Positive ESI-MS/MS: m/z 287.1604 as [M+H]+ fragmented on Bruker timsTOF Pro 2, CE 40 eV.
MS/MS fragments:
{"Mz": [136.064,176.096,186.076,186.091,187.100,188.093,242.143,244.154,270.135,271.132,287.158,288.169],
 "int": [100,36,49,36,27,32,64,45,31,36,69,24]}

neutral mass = 286.1542
formula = C14H18N6O
rdbe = 9
smiles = n1cn(CC)c2ncnc(N3CCCC4C(=O)NCC43)c12
